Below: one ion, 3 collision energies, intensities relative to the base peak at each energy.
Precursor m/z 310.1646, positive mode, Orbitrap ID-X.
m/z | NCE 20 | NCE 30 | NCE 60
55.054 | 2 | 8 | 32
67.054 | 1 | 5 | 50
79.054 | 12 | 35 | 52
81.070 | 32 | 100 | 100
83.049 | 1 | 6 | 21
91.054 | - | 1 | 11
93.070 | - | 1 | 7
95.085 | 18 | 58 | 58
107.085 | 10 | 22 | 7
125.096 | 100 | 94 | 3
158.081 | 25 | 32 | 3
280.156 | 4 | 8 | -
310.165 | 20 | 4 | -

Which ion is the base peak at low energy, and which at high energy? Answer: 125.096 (C8H13O+) and 81.070 (C6H9+), respectively.
Adduct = [M+H]+
Formula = C16H23NO5
Smiles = O=C(O)C12COCC1CN(C(=O)C1(C3CC3)CCOCC1)C2
